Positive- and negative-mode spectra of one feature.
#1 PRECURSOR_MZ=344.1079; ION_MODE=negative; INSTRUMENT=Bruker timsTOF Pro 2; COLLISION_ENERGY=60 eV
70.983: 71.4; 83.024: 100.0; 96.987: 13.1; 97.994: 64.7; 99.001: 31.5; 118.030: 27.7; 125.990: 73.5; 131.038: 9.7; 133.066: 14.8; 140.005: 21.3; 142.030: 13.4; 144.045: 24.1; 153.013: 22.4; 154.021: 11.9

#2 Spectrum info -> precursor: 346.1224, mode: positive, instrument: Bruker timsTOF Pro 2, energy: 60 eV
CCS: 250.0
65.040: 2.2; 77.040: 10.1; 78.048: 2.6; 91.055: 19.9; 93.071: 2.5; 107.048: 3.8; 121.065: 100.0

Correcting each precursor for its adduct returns 345.1152 from 344.1079 as [M-H]-, 345.1151 from 346.1224 as [M+H]+.
FORMULA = C17H19N3O3S
FRAGMENTS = from the [M-H]- precursor, 153.013 C6H5N2OS-; 140.005 C5H4N2OS-; 133.066 C9H9O-; 125.990 C4H2N2OS-; 99.001 C3H3N2S-
SMILES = COc1ccc(CN(C(=O)c2csc(NC(C)=O)n2)C2CC2)cc1
